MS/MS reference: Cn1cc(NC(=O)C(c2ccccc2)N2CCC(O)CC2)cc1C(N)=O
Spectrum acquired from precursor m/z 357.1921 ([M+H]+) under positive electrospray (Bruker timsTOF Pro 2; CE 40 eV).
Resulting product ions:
moderate (5–30 %):
213.1026 [C13H13N2O+] 91.0549 [C7H7+] 138.0668 [C6H8N3O+] 239.0820 [C14H11N2O2+] 135.0558 [C7H7N2O+] 170.0957 [C12H12N+]
major (> 30 %):
185.1077 [C12H13N2+] 190.1229 [C12H16NO+] 211.0869 [C13H11N2O+] 228.1135 [C13H14N3O+]
